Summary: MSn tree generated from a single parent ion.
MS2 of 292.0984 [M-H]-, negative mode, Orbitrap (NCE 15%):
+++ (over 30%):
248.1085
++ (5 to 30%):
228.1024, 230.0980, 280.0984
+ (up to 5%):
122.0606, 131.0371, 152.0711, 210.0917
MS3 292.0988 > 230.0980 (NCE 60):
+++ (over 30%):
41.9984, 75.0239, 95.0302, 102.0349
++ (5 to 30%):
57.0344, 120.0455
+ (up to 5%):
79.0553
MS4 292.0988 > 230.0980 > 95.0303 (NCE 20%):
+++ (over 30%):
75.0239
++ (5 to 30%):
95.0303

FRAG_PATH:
C15H15FNO4- -(CH2O3)-> C14H13FNO- -(C8H9NO)-> C6H4F-
Formula:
C15H16FNO4
Give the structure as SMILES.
O=C(O)C(NC(=O)C1CC2CCC1O2)c1ccccc1F
